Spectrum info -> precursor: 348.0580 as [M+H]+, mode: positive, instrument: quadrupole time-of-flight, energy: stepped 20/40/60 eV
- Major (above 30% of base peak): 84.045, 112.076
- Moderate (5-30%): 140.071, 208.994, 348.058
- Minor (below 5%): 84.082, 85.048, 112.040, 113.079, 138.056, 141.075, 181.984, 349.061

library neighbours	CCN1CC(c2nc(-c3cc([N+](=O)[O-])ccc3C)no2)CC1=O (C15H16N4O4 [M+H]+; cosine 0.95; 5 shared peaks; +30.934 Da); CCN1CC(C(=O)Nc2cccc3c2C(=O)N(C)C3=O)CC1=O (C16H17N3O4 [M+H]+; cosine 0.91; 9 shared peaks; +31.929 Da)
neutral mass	347.0495
formula	C16H14ClN3O2S
smiles	CCN1CC(c2nc(-c3sc4ccccc4c3Cl)no2)CC1=O
